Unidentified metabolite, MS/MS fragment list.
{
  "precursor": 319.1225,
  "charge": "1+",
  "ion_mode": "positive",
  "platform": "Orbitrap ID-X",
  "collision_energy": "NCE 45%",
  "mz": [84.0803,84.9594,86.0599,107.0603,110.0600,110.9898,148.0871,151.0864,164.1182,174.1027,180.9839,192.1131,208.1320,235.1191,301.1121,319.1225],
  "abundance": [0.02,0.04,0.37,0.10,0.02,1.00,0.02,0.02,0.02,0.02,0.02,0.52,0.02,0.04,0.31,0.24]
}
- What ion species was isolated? [M+H]+
- Formula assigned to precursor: C15H19N4O2S+
- If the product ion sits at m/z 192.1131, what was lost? C5H5NOS
- Best-fit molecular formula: C15H18N4O2S
- Structural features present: amide, aniline nitrogen, morpholine, thiophene, pyrimidine
- What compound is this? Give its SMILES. Cc1cc(N2CCOCC2)nc(CNC(=O)c2cccs2)n1
